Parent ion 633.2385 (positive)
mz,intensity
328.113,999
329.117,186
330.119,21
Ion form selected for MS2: [2M+Na]+
Give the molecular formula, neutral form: C14H18F3NO3
Which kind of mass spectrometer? Bruker timsTOF Pro 2
Which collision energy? 20/40/60 eV combined
Collision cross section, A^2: 250.5
